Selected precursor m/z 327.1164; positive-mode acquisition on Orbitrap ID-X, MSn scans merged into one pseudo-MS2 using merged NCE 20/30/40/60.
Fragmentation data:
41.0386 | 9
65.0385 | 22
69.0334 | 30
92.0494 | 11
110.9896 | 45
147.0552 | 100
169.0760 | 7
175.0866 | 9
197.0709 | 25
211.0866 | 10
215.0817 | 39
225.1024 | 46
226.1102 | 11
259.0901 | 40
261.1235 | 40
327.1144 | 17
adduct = [M+H]+
neutral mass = 326.1089
fragments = 259.0901 C14H15N2OS+; 225.1024 C14H13N2O+; 215.0817 C12H11N2O2+; 110.9896 C5H3OS+; 69.0334 C4H5O+
formula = C18H18N2O2S
smiles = N1(C(=O)c2cccs2)CCCc2ccc(NC(=O)C3CC3)cc21
